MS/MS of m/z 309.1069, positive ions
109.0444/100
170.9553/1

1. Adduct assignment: [M+H]+
2. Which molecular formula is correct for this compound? C15H17FN2O2S
3. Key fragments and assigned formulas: 109.0444 C7H6F+
4. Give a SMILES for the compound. NS(=O)(=O)c1ccc(CCNCc2ccc(F)cc2)cc1
5. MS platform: Orbitrap ID-X
6. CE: NCE 30%
